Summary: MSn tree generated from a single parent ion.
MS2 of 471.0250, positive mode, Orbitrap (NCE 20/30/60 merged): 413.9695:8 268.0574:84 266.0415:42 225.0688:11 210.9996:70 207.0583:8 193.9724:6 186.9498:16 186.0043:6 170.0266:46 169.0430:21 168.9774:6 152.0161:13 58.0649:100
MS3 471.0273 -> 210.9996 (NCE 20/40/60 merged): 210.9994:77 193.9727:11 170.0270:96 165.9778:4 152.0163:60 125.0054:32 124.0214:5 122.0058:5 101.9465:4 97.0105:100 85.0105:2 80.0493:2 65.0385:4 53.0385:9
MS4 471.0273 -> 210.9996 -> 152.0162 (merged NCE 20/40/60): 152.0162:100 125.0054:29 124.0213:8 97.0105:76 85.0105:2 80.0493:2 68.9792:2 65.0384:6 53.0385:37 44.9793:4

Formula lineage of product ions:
C16H20BrN6O2S2+ -(C8H13BrN4O)-> C8H7N2OS2+ -(CHNS)-> C7H6NOS+
{"adduct": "[M+H]+", "formula": "C16H19BrN6O2S2", "smiles": "CCN1CCc2c(sc(NC(=S)NC(=O)c3c(Br)cnn3C)c2C(N)=O)C1"}
